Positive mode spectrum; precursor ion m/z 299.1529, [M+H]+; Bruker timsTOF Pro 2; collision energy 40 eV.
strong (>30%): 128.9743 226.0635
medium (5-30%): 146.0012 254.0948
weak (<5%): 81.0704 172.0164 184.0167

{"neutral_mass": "298.1448", "precursor_ion": "C15H24ClN2O2+", "neutral_losses": "C2H7N (dimethylamine or ethylamine) to 254.0948", "formula": "C15H23ClN2O2", "rdbe": "5", "groups": "amide; tertiary amine; piperidine; furan; aryl chloride", "smiles": "CC1CCCC(CCN(C)C)N1C(=O)c1ccc(Cl)o1"}
